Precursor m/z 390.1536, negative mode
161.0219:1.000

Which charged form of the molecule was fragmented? [M+HCOO]-. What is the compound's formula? C17H22F3NO3. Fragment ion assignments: 161.0219 C7H4F3O-. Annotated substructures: amide; alcohol; benzene ring; trifluoromethyl. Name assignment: N-{2-hydroxy-3-[4-(trifluoromethyl)phenoxy]propyl}cyclohexanecarboxamide. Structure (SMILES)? C(Oc1ccc(C(F)(F)F)cc1)C(O)CNC(=O)C1CCCCC1. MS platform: Bruker timsTOF Pro 2. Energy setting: 40 eV. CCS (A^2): 191.2.
